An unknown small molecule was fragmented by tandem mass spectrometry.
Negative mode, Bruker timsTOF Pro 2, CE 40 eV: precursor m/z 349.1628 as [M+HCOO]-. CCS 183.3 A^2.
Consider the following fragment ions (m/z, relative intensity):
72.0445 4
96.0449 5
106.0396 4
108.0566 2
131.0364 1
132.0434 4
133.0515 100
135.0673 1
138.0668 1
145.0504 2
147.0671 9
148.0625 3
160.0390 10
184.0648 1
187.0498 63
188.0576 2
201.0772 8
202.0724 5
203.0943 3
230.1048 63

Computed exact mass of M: 304.1648
The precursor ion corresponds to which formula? C15H21N6O4-
Give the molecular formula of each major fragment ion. 230.1048 C11H12N5O-, 201.0772 C10H9N4O-, 147.0671 C7H7N4-, 133.0515 C6H5N4-, 96.0449 C5H6NO-
Best-fit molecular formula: C14H20N6O2
Suggested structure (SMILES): CNC(=O)CC1(O)CCCN(c2ccc3nc(C)nn3n2)C1
Which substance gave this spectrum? 2-(3-hydroxy-1-{2-methyl-[1,2,4]triazolo[1,5-b]pyridazin-6-yl}piperidin-3-yl)-N-methylacetamide
